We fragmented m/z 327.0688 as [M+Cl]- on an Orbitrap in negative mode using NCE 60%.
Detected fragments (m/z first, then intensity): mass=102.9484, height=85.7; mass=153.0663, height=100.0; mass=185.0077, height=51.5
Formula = C13H16N4O2S
Precursor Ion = C13H16ClN4O2S-
Rdbe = 8
